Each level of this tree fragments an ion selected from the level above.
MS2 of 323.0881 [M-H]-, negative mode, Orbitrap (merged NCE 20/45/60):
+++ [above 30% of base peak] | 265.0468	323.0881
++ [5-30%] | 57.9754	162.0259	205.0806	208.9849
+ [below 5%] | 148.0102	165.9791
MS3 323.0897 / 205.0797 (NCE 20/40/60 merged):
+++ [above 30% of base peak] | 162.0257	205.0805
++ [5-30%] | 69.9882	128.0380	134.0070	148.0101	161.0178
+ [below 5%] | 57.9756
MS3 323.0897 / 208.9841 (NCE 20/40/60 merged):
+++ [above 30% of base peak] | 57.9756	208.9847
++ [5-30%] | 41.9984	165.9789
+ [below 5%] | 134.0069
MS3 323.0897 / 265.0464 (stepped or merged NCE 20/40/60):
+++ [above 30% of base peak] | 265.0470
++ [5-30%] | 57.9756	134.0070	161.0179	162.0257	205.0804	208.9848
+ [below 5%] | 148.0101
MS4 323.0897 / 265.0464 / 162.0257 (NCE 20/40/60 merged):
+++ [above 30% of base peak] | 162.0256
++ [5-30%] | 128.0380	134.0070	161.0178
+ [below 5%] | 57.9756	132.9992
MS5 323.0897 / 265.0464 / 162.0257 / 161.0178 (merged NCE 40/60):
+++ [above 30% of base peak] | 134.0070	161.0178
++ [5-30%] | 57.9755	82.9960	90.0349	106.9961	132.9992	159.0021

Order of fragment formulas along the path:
C15H19N2O2S2-, minus C7H14O gives C8H5N2OS2-
C15H19N2O2S2-, minus C3H6O gives C12H13N2OS2-
{"formula": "C15H20N2O2S2", "smiles": "CC(C)Cn1c(=S)[nH]c2sc3c(c2c1=O)CC(C)(C)OC3"}
